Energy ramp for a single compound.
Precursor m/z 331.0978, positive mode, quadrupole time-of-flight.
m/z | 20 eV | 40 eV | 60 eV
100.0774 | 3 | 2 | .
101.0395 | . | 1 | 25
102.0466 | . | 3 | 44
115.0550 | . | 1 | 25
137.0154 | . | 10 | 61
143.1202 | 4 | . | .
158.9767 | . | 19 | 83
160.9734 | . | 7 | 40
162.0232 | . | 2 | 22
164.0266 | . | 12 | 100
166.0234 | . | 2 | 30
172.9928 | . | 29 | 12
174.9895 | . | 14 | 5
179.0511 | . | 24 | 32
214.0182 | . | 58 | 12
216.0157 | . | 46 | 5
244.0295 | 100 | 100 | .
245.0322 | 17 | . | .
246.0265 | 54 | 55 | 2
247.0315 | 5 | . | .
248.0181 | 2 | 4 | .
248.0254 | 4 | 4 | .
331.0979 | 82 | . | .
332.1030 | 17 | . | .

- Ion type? [M+H]+
- Product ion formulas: 214.0182 C10H10Cl2N+, 172.9928 C8H7Cl2+, 164.0266 C9H7ClN+, 162.0232 C10H7Cl+, 158.9767 C7H5Cl2+, 137.0154 C8H6Cl+, 102.0466 C8H6+, 101.0395 C8H5+
- Formula: C15H20Cl2N2O2
- Elucidated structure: CN(C)C(=O)CCN1CCOC(c2ccc(Cl)c(Cl)c2)C1
- What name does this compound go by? 3-[2-(3,4-dichlorophenyl)morpholin-4-yl]-N,N-dimethylpropanamide
